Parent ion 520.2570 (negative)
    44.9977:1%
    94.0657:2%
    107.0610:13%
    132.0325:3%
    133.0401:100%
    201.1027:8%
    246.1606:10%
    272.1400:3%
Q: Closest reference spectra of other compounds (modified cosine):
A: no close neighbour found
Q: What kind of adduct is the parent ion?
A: [M+HCOO]-
Q: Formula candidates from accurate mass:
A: C27H33N5O3 (+1.0 ppm), C16H36ClF2N9O3 (-2.0 ppm), C19H44Cl2N5O2P (-4.6 ppm); 65 CHNOPSFCl formulas within 5 ppm
Q: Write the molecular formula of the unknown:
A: C27H33N5O3
Q: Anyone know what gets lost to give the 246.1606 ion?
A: C14H14N2O4
Q: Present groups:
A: amide, tertiary amine, benzene ring, piperidine
Q: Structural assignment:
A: O=C(CN1CCCCCC1)Nc1cccc(NC(=O)C2CCN(c3nc4ccccc4o3)CC2)c1
Q: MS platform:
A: Orbitrap ID-X
Q: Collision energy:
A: NCE 60%
